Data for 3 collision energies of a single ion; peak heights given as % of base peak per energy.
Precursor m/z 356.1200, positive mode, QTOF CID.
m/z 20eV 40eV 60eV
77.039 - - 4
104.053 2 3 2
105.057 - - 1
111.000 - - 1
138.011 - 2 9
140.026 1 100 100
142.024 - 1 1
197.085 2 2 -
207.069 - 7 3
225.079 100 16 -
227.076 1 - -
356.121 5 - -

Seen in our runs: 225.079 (C11H14ClN2O+) tops the low-energy scan, 140.026 (C7H7ClN+) tops the high-energy scan.
{"adduct": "[M+H]+", "fragments": "225.079 C11H14ClN2O+, 140.026 C7H7ClN+", "formula": "C16H22ClN3O2S", "smiles": "Clc1ccccc1N1CCC(N(C)C(=O)C(N)CCSC)C1=O"}
